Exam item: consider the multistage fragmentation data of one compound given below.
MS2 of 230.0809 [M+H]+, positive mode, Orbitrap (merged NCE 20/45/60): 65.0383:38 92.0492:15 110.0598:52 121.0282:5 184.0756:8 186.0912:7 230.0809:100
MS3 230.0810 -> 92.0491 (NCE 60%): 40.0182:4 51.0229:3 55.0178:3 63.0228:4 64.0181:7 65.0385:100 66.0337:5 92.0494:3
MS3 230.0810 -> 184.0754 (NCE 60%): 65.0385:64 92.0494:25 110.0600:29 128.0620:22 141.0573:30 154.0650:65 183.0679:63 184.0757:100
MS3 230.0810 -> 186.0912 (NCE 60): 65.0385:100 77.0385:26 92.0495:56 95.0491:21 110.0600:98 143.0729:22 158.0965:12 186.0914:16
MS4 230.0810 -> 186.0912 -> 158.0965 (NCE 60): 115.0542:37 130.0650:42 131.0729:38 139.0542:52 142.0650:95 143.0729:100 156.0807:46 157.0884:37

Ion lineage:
C13H12NO3+ -(C7H6O3)-> C6H6N+
C13H12NO3+ -(CH2O2)-> C12H10NO+
C13H12NO3+ -(CO2)-> C12H12NO+ -(CO)-> C11H12N+
Chemical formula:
C13H11NO3
Give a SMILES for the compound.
Cc1cccnc1Oc1ccc(C(=O)O)cc1
